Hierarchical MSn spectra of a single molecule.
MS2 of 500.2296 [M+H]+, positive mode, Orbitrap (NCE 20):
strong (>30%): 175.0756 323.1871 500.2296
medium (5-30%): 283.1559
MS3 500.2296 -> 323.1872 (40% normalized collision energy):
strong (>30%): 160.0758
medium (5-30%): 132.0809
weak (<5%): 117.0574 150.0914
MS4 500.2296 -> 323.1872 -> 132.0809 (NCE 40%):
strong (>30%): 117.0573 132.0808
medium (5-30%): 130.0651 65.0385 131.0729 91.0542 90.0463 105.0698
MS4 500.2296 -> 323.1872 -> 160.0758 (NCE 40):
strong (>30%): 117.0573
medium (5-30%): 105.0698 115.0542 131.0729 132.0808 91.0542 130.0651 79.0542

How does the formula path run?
C28H30N5O4+ -(C9H7NO3)-> C19H23N4O+ -(C10H13N3O)-> C9H10N+
C28H30N5O4+ -(C9H7NO3)-> C19H23N4O+ -(C9H13N3)-> C10H10NO+
What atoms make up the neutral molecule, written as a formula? C28H29N5O4. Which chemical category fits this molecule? Organoheterocyclic compounds > Diazinanes > Piperazines. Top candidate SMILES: COc1cccc2c1OC1(C)CC2NC(=O)N1c1cccc(C(=O)N2CCN(c3ccccn3)CC2)c1.
